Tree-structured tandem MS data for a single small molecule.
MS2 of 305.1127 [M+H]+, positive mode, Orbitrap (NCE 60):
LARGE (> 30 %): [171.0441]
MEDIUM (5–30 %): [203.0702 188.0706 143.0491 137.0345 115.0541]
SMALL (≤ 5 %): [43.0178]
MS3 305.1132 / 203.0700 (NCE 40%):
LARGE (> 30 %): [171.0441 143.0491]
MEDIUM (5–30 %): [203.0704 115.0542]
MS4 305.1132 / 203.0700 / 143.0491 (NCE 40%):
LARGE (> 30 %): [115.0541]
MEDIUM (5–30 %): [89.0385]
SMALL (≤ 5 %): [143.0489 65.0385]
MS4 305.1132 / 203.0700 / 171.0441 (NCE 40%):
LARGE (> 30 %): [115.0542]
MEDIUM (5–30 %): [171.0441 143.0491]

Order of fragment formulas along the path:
C15H17N2O5+, minus C3H6N2O2 gives C12H11O3+, minus C2H4O2 gives C10H7O+
C15H17N2O5+, minus C3H6N2O2 gives C12H11O3+, minus CH4O gives C11H7O2+
formula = C15H16N2O5
smiles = COC(=O)C1C2c3ccccc3OC1(C)NC(=O)N2C(C)=O
name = (Chimeric precursor selection)
